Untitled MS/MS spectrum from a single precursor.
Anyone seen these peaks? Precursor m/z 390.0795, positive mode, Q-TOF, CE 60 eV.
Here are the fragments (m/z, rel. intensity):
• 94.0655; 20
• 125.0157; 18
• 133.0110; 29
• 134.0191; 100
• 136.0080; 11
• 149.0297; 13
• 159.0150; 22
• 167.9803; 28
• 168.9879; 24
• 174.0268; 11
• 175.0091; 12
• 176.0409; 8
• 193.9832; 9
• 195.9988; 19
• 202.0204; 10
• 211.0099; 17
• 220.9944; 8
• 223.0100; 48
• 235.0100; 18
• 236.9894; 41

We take [M+H]+, so the intact neutral weighs 390.0795 - 1.0073 = 389.0722 Da.
Elemental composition C17H16ClN5O2S (+2.3 ppm, RDBE 12), picked from 169 formulas within 10 ppm.
Interpreting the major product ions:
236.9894 C10H6ClN2OS+, loss of C7H11N3O
220.9944 C10H6ClN2S+, loss of C7H11N3O2
211.0099 C9H8ClN2S+, loss of C8H9N3O2
195.9988 C9H7ClNS+, loss of C8H10N4O2
193.9832 C9H5ClNS+, loss of C8H12N4O2
176.0409 C9H8N2S+, loss of C8H9ClN3O2
159.0150 C9H5NS+, loss of C8H12ClN4O2
125.0157 C7H6Cl+, loss of C10H11N5O2S; chlorobenzyl
Candidate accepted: CC1(Cn2cc(C(=O)Nc3nc(-c4ccccc4Cl)cs3)nn2)COC1, C17H16ClN5O2S.
